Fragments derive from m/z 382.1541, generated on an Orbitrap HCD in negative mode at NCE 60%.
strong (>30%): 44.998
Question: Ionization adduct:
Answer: [M+HCOO]-
Question: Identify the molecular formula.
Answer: C17H24ClN3O2
Question: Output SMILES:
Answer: O=C(NCc1ccc(Cl)cc1)NC1CCN(C2CCOCC2)C1
Question: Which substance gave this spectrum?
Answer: 1-[(4-Chlorophenyl)methyl]-3-[1-(oxan-4-yl)pyrrolidin-3-yl]urea
